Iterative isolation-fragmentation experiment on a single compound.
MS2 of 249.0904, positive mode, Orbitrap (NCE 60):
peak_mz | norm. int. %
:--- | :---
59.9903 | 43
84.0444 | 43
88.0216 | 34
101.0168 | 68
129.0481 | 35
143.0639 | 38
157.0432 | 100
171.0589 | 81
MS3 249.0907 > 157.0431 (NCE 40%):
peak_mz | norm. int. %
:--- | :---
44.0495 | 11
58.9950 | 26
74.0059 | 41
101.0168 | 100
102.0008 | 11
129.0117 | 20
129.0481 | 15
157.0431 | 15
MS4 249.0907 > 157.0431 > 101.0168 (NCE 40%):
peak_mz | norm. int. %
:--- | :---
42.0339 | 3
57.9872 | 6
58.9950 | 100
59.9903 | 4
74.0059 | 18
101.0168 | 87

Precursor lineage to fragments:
C9H17N2O4S+ -(C3H8O3)-> C6H9N2OS+ -(C3H4O)-> C3H5N2S+
Precursor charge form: [M+H]+
Determine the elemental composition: C9H16N2O4S
Assigned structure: CCNC1=NC2C(OC(CO)C(O)C2O)S1
